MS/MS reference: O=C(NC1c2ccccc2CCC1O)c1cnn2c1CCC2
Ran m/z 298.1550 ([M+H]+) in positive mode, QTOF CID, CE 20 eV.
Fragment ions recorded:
298.155 51
152.082 100
147.081 22
135.056 48
129.070 11
109.076 3
